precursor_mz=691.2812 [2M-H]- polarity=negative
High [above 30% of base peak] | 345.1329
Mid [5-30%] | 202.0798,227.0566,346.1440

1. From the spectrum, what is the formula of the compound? C20H18N4O2
2. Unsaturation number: 14
3. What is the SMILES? NC(=O)c1ccn(-c2ccc(NC(=O)C3CCc4ccccc43)cc2)n1
4. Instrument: Bruker timsTOF Pro 2
5. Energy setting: 20/40/60 eV combined
